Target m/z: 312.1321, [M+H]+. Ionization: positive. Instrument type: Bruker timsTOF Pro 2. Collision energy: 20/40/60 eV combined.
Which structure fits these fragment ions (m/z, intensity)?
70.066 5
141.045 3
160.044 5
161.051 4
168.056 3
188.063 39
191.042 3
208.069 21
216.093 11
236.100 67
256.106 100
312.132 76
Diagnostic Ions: 70.066 = pyrrolinium (proline/pyrrolidine immonium)
Formula: C15H16F3N3O
Smiles: CCC(=O)N1CCC(Nc2ccc(C(F)(F)F)c(C#N)c2)C1
